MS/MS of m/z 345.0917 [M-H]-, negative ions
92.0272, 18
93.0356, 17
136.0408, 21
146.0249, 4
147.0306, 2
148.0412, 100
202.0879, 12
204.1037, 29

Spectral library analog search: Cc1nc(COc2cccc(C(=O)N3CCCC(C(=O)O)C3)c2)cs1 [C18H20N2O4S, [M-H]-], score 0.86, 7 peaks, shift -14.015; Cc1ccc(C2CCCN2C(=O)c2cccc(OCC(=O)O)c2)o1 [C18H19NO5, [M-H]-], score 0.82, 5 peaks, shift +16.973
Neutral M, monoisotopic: 346.0987
What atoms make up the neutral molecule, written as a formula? C17H18N2O4S
Can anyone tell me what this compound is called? 3-methyl-1-{3-[(1,3-thiazol-4-yl)methoxy]benzoyl}pyrrolidine-3-carboxylic acid
Q: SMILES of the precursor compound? c1(OCc2cscn2)cccc(C(=O)N2CCC(C)(C(=O)O)C2)c1
MS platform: Bruker timsTOF Pro 2
Collision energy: 60 eV
CCS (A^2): 178.6
